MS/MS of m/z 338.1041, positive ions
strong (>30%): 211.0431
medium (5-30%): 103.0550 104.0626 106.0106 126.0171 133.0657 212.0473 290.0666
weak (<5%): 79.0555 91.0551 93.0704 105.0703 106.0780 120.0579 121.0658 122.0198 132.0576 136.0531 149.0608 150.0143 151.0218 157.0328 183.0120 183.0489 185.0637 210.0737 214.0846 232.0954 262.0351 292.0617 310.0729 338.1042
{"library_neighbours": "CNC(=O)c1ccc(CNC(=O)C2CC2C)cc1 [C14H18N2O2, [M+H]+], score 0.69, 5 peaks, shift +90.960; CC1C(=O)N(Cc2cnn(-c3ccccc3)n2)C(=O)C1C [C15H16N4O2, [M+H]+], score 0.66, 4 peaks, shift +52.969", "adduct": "[M+H]+", "neutral_mass": "337.0959", "formula": "C14H18F3NO3S", "neutral_losses": "C2H4 (ethylene) to 310.0729", "rdbe": "5", "groups": "amide, sulfone, benzene ring, trifluoromethyl", "smiles": "C(F)(F)(F)CN(CC)C(=O)c1ccc(CC)c(S(C)(=O)=O)c1", "instrument": "Bruker timsTOF Pro 2", "collision_energy": "40 eV", "ccs": "174.0"}
